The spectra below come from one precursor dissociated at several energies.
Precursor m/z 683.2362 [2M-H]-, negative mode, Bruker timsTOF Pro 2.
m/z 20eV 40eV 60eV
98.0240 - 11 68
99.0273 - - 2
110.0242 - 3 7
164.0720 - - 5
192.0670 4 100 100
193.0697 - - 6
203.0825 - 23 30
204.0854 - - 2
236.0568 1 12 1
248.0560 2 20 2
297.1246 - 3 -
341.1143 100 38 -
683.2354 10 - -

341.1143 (C18H17N2O5-) is most intense at low collision energy but is overtaken by 192.0670 (C10H10NO3-) at high collision energy.
Formula: C18H18N2O5
Smiles: Cc1cc(CNC(=O)C2CC(=O)N(c3ccccc3)C2)oc1C(=O)O
